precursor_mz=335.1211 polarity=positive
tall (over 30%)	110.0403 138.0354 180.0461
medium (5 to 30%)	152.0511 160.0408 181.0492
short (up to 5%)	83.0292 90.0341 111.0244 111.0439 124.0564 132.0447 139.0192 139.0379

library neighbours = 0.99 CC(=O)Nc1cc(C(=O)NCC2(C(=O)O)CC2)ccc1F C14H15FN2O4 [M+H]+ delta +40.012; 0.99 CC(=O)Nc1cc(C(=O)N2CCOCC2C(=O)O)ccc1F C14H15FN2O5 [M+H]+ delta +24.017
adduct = [M+H]+
formula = C17H16F2N2O3
fragments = 180.0461 C9H7FNO2+; 152.0511 C8H7FNO+; 139.0192 C7H4FO2+; 138.0354 C7H5FNO+; 132.0447 C8H6NO+; 110.0403 C6H5FN+; 90.0341 C6H4N+
smiles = CCOc1ccc(F)cc1NC(=O)c1ccc(F)c(NC(C)=O)c1
instrument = Bruker timsTOF Pro 2
collision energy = 40 eV
ccs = 176.0
